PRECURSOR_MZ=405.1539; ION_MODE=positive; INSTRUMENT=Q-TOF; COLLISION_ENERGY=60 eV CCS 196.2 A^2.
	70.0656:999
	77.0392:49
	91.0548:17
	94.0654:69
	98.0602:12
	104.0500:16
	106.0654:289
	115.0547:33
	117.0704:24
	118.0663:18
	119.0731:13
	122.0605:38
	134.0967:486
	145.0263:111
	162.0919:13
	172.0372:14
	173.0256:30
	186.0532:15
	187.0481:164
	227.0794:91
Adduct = [M+H]+
Candidate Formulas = C15H25N4O7P (+1.3 ppm), C20H19F3N4O2 (+1.5 ppm), C18H24F3N2O3P (-2.6 ppm); 151 CHNOPSFCl formulas within 10 ppm
Formula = C20H19F3N4O2
Smiles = c1ccc(-c2noc(CNC(C)(C)C(=O)Nc3ccccc3)n2)cc1C(F)(F)F
